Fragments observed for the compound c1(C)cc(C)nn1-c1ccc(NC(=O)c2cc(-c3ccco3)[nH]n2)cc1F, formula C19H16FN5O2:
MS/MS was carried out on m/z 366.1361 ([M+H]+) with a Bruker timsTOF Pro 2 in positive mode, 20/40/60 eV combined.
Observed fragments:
# HIGH
366.1366 [C19H17FN5O2+], 206.1095 [C11H13FN3+], 161.0353 [C8H5N2O2+]
# MID
232.0887 [C12H11FN3O+], 192.0579, 106.0300, 105.0337, 77.0388 [C6H5+]
# LOW
166.0783, 165.0801, 150.0601, 148.0539
Ion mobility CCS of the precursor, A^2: 194.3
